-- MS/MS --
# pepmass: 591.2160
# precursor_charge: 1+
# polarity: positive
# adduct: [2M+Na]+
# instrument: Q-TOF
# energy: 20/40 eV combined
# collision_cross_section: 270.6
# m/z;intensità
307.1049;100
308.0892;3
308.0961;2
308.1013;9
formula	C14H15F3N2O
precursor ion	C28H30F6N4NaO2+
rdbe	7
